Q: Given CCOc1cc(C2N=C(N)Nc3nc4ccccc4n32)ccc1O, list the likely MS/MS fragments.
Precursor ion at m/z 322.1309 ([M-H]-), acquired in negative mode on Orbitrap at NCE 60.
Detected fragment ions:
strong (>30%): 157.0512
medium (5-30%): 132.0560 [C7H6N3-] 135.0319 136.0397 160.0271
